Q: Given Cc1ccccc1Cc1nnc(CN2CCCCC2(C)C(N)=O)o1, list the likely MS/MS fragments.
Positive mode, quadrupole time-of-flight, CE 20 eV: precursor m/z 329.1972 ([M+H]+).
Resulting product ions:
**abundant** 155.119, 284.177
**less abundant** 127.124, 98.097, 329.198, 135.093
